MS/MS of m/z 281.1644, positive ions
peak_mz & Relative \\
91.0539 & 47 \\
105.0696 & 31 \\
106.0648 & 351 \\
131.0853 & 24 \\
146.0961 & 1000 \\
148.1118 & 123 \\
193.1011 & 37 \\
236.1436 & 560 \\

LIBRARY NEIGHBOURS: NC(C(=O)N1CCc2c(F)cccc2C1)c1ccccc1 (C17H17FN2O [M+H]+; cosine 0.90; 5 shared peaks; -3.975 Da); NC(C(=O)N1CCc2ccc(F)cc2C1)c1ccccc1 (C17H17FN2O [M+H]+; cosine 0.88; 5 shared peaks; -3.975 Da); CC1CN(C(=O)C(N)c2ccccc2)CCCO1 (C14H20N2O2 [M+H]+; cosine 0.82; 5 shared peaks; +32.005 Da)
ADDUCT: [M+H]+
FORMULA: C18H20N2O
FRAGMENTS: 236.1436 C17H18N+, 148.1118 C10H14N+, 146.0961 C10H12N+, 106.0648 C7H8N+, 91.0539 C7H7+
NEUTRAL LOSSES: CH3NO (formamide (or NH3 + CO)) to 236.1436
DIAGNOSTIC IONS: 91.0539 = benzyl/tropylium
SMILES: NC(C(=O)N1CCCc2ccccc2C1)c1ccccc1
INSTRUMENT: Orbitrap ID-X
COLLISION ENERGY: NCE 30%
